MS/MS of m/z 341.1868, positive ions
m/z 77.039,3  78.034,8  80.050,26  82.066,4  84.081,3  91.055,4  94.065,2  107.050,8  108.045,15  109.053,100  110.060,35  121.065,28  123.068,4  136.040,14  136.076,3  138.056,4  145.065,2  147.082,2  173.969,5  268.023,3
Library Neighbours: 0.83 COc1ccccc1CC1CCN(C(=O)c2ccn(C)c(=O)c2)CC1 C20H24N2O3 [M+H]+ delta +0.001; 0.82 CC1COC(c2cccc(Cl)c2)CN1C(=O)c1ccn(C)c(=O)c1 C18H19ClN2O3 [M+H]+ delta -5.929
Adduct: [M+H]+
Neutral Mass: 340.1787
Formula: C20H24N2O3
Fragments: 121.065 C8H9O+, 110.060 C6H8NO+, 109.053 C6H7NO+
Smiles: COc1ccc(CC2CCN(C(=O)c3ccn(C)c(=O)c3)CC2)cc1
Instrument: Bruker timsTOF Pro 2
Collision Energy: 60 eV
Ccs: 175.9
